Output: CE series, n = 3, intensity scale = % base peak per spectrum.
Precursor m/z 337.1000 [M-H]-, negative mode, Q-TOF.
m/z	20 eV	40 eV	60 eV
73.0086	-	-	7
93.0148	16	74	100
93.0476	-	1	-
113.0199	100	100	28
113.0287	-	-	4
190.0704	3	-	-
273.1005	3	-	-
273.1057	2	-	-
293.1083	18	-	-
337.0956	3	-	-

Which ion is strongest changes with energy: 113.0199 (C6H3F2-) at the low end, 93.0148 (C6H2F-) at the high end.
What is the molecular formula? C16H16F2N2O4
Write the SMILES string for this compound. O=C(O)C1(C(=O)N2CCN(C(=O)c3c(F)cccc3F)CC2)CC1
